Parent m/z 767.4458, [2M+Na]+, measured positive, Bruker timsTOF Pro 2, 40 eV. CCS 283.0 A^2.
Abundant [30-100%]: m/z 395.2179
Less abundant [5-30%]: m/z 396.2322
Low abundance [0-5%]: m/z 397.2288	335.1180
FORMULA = C19H28N6O2
